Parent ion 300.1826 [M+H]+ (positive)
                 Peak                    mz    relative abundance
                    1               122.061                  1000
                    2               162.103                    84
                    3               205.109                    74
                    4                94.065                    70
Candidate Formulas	C13H22FN5O2 (-1.4 ppm), C16H21N5O (+2.4 ppm), C12H27ClFN3O2 (-7.6 ppm), C13H27F2NO2S (+7.6 ppm); 16 CHNOPSFCl formulas within 10 ppm
Formula	C16H21N5O
Rdbe	9
Groups	amide
Smiles	Cc1ccc(C(=O)NCc2nnc(C3CC3)n2C2CC2)n1C
Instrument	Bruker timsTOF Pro 2
Collision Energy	40 eV
Ccs	176.0
